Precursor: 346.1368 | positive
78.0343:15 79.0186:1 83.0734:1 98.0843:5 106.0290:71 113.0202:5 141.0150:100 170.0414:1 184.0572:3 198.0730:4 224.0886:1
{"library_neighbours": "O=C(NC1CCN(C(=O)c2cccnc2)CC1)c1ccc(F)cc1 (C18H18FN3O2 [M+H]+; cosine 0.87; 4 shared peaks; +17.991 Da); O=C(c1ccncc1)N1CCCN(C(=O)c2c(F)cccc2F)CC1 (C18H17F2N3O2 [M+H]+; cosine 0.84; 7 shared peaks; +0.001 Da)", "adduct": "[M+H]+", "neutral_mass": "345.1289", "formula": "C18H17F2N3O2", "fragments": "198.0730 C10H10F2NO+; 184.0572 C9H8F2NO+; 141.0150 C7H3F2O+; 113.0202 C6H3F2+; 106.0290 C6H4NO+; 98.0843 C5H10N2+; 78.0343 C5H4N+", "groups": "amide, tertiary amine, nitrile, benzene ring, furan, aryl fluoride", "smiles": "N#Cc1ccc(CN2CCCN(C(=O)c3ccc(F)cc3F)CC2)o1", "name": "5-{[4-(2,4-difluorobenzoyl)-1,4-diazepan-1-yl]methyl}furan-2-carbonitrile", "instrument": "Bruker timsTOF Pro 2", "collision_energy": "40 eV", "ccs": "177.7"}
